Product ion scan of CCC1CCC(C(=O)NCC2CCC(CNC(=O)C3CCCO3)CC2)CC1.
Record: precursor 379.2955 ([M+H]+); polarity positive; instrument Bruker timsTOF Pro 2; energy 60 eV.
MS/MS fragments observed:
major (30-100%): 69.070 [C5H9+] / 71.049 [C4H7O+] / 109.101 [C8H13+]
moderate (5-30%): 67.054 [C5H7+] / 81.070 [C6H9+] / 111.117 [C8H15+] / 126.128 [C8H16N+] / 156.138 [C9H18NO+]
Collision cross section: 200.1
